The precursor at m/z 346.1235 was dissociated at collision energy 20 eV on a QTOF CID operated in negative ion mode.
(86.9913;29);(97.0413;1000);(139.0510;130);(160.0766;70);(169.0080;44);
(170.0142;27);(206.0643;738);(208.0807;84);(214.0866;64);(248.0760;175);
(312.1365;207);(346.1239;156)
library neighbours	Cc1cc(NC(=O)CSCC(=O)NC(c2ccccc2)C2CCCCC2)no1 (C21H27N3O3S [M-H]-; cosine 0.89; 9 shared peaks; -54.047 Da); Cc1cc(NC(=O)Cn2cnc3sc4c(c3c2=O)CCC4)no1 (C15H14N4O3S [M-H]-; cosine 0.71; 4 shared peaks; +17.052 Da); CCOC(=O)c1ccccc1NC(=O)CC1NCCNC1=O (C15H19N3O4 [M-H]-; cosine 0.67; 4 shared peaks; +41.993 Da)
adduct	[M-H]-
formula	C17H21N3O3S
rdbe	9
smiles	c1ccc(C(CC)NC(=O)CSCC(=O)Nc2cc(C)on2)cc1
